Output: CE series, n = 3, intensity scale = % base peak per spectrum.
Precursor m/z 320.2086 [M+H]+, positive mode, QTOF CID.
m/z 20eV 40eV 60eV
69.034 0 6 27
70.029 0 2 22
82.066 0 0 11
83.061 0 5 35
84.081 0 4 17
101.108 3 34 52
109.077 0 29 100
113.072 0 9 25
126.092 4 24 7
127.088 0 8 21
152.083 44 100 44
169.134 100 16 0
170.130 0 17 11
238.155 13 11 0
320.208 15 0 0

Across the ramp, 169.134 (C9H17N2O+) is the base peak at the low end and 109.077 (C6H9N2+) at the high end.
fragments	238.155 C12H20N3O2+, 170.130 C8H16N3O+, 169.134 C9H17N2O+, 152.083 C7H10N3O+, 127.088 C6H11N2O+, 126.092 C7H12NO+, 113.072 C5H9N2O+, 109.077 C6H9N2+
formula	C16H25N5O2
smiles	Cc1cnn(CCNC(=O)N2CCCN(C(=O)C3CC3)CC2)c1
